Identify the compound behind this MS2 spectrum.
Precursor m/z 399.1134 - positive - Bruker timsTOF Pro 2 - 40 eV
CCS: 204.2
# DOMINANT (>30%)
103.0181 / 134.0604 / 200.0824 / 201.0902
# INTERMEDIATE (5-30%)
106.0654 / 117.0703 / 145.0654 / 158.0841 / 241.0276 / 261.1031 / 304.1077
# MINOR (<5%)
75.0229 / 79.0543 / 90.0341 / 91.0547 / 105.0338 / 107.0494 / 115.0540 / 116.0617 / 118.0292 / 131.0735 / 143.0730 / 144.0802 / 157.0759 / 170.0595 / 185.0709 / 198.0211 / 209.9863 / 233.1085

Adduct [M+H]+ -> M = 399.1134 - 1.0073 = 398.1061 Da
Within 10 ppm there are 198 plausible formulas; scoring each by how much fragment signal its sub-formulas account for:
C14H13F3N8O3 -0.4 ppm, 100%
C24H15FN2O3 -1.4 ppm, 100%
C12H18N10O2S2 +1.4 ppm, 100%
C19H18N4O4S +3.1 ppm, 100%
Same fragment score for C19H18N4O4S and C14H13F3N8O3; reported formula C19H18N4O4S (error +3.1 ppm, RDBE 13).
Product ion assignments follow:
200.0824 C11H10N3O+, loss of C8H9NO3S
158.0841 C10H10N2+, loss of C9H9N2O4S
157.0759 C10H9N2+, loss of C9H10N2O4S
134.0604 C8H8NO+, loss of C11H11N3O3S
117.0703 C9H9+, loss of C10H10N4O4S
115.0540 C9H7+, loss of C10H12N4O4S
106.0654 C7H8N+, loss of C12H11N3O4S
103.0181 C7H3O+, loss of C12H16N4O3S
75.0229 C6H3+, loss of C13H16N4O4S
Substructures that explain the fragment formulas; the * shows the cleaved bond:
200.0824 *Nc1nnc(-c2ccc3c(c2)CCC3)o1
134.0604 *c1ccc(C(=O)NC)cc1
117.0703 *c1ccc2c(c1)CCC2
115.0540 *c1ccc2c(c1)CCC2
Confirmed: CNC(=O)c1ccc(S(=O)(=O)Nc2nnc(-c3ccc4c(c3)CCC4)o2)cc1 (C19H18N4O4S).
